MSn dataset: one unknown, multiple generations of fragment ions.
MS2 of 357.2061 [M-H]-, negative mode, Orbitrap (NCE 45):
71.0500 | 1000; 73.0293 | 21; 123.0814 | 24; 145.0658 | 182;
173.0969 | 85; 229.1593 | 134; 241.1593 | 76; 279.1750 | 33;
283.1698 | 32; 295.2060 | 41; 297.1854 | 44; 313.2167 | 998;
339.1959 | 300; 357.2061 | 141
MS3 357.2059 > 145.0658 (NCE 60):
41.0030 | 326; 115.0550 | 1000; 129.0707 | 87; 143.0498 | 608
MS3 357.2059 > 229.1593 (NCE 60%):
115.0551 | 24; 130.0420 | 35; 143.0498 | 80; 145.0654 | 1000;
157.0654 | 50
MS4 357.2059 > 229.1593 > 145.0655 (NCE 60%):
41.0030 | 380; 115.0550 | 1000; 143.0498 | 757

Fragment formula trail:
C22H29O4- -(C12H20O3)-> C10H9O-
C22H29O4- -(C6H8O3)-> C16H21O- -(C6H12)-> C10H9O-
- Deduce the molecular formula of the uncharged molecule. C22H30O4
- Which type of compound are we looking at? Androstane steroids
- Elucidated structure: OC(=O)CCC1(O)CCC2C3C=CC4=CC(=O)CCC4(C)C3CCC21C
- Proposed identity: Canrenoic acid
